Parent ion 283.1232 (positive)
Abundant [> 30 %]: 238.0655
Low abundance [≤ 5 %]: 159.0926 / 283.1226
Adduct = [M+H]+
Formula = C12H18N4O2S
Fragments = 238.0655 C10H12N3O2S+; 159.0926 C10H11N2+
Smiles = CCn1c(CNS(=O)(=O)N(C)C)nc2ccccc21
Instrument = Bruker timsTOF Pro 2
Collision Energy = 20 eV
Ccs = 161.8
